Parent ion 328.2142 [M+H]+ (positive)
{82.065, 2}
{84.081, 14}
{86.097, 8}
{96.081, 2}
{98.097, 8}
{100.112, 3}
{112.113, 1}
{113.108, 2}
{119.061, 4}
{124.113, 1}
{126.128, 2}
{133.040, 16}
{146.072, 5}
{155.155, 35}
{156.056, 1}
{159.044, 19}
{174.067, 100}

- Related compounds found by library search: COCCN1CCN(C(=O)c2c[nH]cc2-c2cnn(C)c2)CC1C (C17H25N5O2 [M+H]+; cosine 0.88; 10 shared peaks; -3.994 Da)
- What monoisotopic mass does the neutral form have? 327.2059
- Which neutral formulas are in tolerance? C17H30ClN3O (-2.5 ppm), C18H25N5O (+3.1 ppm), C14H30FNO6 (+3.7 ppm), C12H27F2N5O3 (-3.9 ppm), C18H33NS2 (+4.5 ppm); 16 CHNOPSFCl formulas within 10 ppm
- What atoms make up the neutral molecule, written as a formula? C18H25N5O
- Fragment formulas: 174.067 C9H8N3O+; 159.044 C8H5N3O+; 155.155 C9H19N2+; 133.040 C7H5N2O+; 84.081 C5H10N+
- Precursor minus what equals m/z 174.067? C9H18N2
- Which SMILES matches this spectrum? n1(C)cc(-c2c[nH]cc2C(=O)N2CCN(C3CC3)CC(C)C2)cn1
- Which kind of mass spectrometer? Bruker timsTOF Pro 2
- Energy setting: 40 eV
- Collision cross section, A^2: 172.4
